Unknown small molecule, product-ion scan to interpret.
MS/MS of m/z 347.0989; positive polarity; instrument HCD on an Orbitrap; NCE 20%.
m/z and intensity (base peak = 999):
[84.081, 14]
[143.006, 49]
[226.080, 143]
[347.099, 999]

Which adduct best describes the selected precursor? [M+H]+
Monoisotopic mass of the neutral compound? 346.0918
Which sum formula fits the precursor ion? C15H21ClFN2O2S+
Label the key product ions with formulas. 226.080 C12H14ClFN+, 143.006 C7H5ClF+
Determine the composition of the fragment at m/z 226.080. C12H14ClFN+
Molecular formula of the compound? C15H20ClFN2O2S
Substructures: tertiary amine; sulfonamide; benzene ring; piperidine; aryl fluoride; aryl chloride
In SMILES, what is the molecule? O=S(=O)(NC1CCCN(Cc2c(F)cccc2Cl)C1)C1CC1
